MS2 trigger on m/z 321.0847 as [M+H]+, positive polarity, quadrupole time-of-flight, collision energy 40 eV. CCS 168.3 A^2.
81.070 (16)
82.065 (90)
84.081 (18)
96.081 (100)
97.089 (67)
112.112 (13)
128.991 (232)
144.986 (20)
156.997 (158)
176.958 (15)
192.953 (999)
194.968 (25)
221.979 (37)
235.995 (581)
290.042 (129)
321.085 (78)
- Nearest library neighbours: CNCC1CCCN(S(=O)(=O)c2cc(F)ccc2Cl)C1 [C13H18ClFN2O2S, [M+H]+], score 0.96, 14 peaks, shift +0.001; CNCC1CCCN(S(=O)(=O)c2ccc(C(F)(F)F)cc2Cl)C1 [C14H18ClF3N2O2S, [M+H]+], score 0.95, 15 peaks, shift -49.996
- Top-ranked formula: C13H18ClFN2O2S
- Peak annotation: 290.042 C12H14ClFNO2S+; 235.995 C8H8ClFNO2S+; 192.953 C6H3ClFO2S+; 128.991 C6H3ClF+; 96.081 C6H10N+
- Losses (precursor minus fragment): CH5N (methylamine) to 290.042
- Name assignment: {[1-(3-chloro-2-fluorobenzenesulfonyl)piperidin-3-yl]methyl}(methyl)amine
- Molecular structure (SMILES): N(C)CC1CCCN(S(=O)(=O)c2cccc(Cl)c2F)C1
